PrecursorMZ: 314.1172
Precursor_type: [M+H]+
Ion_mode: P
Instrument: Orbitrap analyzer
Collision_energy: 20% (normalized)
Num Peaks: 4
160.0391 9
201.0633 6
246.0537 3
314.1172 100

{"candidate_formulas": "C13H19N3O4S (+0.9 ppm), C21H15NO2 (-1.1 ppm), C13H17ClFN5O (-2.1 ppm), C8H14F3N7O3 (-3.5 ppm); 24 CHNOPSFCl formulas within 5 ppm", "formula": "C21H15NO2", "smiles": "O=c1oc(-c2ccc(-c3ccccc3)cc2)nc2ccc(C)cc12", "name": "2-(biphenyl-4-yl)-6-methyl-4H-3,1-benzoxazin-4-one"}
